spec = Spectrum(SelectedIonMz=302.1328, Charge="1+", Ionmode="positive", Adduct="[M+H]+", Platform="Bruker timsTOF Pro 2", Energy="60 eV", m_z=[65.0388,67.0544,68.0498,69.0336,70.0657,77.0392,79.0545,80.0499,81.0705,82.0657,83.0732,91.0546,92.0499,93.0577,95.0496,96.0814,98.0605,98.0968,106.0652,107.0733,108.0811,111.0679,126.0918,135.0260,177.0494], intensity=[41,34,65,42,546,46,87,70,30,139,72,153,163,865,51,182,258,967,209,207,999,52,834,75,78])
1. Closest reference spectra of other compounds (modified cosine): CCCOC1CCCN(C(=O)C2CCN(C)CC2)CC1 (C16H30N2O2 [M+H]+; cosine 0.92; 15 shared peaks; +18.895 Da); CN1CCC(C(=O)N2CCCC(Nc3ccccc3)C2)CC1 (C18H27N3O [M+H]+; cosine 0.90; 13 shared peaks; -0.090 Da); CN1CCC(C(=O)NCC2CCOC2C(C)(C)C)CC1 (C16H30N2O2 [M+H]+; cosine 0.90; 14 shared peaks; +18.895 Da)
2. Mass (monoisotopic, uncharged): 301.1249
3. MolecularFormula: C16H19N3OS
4. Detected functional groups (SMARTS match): amide; tertiary amine; benzene ring; piperidine; thiazole
5. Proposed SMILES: CN1CCC(C(=O)Nc2ncc(-c3ccccc3)s2)CC1
